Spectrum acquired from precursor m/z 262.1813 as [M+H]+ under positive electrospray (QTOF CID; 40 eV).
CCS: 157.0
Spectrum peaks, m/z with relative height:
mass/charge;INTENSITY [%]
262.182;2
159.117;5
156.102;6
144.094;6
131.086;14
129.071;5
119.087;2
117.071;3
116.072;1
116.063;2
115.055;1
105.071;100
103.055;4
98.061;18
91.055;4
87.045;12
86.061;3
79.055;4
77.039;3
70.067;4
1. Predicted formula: C16H23NO2
2. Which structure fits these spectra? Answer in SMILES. Cc1ccc(CC2CCCN2CCCC(=O)O)cc1
3. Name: 4-{2-[(4-methylphenyl)methyl]pyrrolidin-1-yl}butanoic acid
